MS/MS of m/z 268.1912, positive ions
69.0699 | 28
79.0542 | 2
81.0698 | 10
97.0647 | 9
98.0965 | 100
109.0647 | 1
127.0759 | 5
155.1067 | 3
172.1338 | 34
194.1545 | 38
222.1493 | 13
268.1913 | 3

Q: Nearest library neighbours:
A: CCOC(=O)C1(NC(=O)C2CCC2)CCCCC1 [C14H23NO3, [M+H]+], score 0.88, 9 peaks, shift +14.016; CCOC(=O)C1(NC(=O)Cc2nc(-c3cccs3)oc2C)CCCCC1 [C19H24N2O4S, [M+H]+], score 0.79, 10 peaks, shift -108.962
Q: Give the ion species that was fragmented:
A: [M+H]+
Q: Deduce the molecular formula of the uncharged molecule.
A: C15H25NO3
Q: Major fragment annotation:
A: 222.1493 C13H20NO2+; 194.1545 C12H20NO+; 172.1338 C9H18NO2+; 127.0759 C7H11O2+; 98.0965 C6H12N+; 97.0647 C6H9O+; 81.0698 C6H9+; 69.0699 C5H9+
Q: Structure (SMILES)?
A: CCOC(=O)C1(NC(=O)C2CCCC2)CCCCC1
Q: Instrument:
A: Bruker timsTOF Pro 2
Q: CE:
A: 20/40/60 eV combined
Q: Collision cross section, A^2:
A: 162.7
